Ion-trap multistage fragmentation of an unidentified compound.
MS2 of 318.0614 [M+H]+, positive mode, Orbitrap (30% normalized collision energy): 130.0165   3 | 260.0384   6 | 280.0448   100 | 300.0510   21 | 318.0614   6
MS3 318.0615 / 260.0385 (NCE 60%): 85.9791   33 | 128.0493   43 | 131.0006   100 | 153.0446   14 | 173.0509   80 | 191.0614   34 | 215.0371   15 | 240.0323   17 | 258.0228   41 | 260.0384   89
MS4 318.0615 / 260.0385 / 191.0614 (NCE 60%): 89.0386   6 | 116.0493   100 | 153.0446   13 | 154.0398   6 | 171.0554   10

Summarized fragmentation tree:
C13H12ClF3N3O+, minus F2H4O gives C13H8ClFN3+
Which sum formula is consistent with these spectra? C13H11ClF3N3O. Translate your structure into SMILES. C(F)(F)(F)C(O)(CNc1ncc(Cl)cn1)c1ccccc1. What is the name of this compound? 3-[(5-Chloropyrimidin-2-yl)amino]-1,1,1-trifluoro-2-phenylpropan-2-ol.
